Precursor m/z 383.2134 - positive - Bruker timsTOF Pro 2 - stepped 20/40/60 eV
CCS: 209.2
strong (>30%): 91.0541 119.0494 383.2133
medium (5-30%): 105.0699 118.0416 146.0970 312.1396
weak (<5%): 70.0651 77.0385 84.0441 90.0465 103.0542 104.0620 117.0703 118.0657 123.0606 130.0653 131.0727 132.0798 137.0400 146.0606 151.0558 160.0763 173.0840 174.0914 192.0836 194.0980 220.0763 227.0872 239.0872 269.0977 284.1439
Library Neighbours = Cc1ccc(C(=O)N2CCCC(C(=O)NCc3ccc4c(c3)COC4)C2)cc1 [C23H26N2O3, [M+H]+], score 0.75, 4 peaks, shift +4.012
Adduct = [M+H]+
Candidate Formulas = C23H27FN2O2 (+1.2 ppm), C15H34N4O3S2 (-2.9 ppm), C18H33F2O4P (-6.1 ppm); 57 CHNOPSFCl formulas within 10 ppm
Formula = C23H27FN2O2
Smiles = c1cc(C(=O)N2CCOC(c3ccc(F)c(C)c3)C2)ccc1CN1CCCC1
Name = 2-(4-fluoro-3-methylphenyl)-4-{4-[(pyrrolidin-1-yl)methyl]benzoyl}morpholine
